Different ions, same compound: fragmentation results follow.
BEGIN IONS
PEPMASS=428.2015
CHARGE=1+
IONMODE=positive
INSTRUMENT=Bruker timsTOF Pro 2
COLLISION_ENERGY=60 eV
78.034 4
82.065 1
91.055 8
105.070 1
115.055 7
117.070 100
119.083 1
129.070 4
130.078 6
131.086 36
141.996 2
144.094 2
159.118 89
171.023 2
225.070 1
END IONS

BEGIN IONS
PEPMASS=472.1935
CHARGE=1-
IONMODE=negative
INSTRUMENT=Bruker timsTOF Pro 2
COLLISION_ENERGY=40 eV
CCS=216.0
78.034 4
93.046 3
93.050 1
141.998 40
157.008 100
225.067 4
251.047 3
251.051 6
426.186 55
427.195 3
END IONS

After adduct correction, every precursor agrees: 427.1942 from 428.2015 as [M+H]+, 427.1953 from 472.1935 as [M+HCOO]-.
- Molecular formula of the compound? C23H29N3O3S
- Fragment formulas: from the [M+HCOO]- precursor, 427.195 C23H29N3O3S-; 426.186 C23H28N3O3S-; 157.008 C5H5N2O2S-; 141.998 C5H4NO2S-; 78.034 C5H4N-
- Please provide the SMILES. CC(NC(=O)C1CCN(S(=O)(=O)c2cccnc2)CC1)c1ccc2c(c1)CCCC2
